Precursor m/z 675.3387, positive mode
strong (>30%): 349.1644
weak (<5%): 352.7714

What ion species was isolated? [2M+Na]+. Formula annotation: C18H22N4O2. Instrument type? Bruker timsTOF Pro 2. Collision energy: 20/40/60 eV combined. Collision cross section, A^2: 251.8.
